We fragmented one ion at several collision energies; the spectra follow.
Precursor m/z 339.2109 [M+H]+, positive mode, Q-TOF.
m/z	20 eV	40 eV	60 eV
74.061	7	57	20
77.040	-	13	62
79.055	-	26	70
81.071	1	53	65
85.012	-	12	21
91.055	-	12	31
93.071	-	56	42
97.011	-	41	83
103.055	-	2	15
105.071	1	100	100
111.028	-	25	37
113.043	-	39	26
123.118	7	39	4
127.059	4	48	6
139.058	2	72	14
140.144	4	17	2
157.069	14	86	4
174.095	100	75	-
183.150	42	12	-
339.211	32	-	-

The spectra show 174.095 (C8H16NOS+) as the strongest signal at low energy, with 105.071 (C8H9+) taking its place at high energy.
- Annotate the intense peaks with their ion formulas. 183.150 C10H19N2O+; 174.095 C8H16NOS+; 157.069 C8H13OS+; 140.144 C9H18N+; 139.058 C8H11S+; 127.059 C7H11S+; 123.118 C9H15+; 113.043 C6H9S+
- Based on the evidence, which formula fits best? C18H30N2O2S
- Which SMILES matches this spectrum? C(=O)(NC1CCCC(C2CC2)C1)NC1CCOC2(CCSC2)C1
